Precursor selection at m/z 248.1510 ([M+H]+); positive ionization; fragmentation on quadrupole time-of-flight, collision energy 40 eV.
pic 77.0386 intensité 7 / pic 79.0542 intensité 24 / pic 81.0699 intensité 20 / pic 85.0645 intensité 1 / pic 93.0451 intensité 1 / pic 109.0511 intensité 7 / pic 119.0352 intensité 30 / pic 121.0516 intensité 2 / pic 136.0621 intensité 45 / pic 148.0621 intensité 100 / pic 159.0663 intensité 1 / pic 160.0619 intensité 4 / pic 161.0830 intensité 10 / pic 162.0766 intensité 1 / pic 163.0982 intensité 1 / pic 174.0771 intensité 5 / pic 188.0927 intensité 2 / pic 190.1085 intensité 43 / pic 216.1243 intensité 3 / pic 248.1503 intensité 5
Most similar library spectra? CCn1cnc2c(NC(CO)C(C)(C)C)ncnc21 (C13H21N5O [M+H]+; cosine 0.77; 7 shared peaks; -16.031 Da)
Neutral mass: 247.1433
Molecular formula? C12H17N5O
Assigned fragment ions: 190.1085 C9H12N5+; 148.0621 C6H6N5+; 136.0621 C5H6N5+
Detected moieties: methoxy; pyrazole; pyrimidine
Structure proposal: COC1CC(CCNc2ncnc3[nH]ncc23)C1
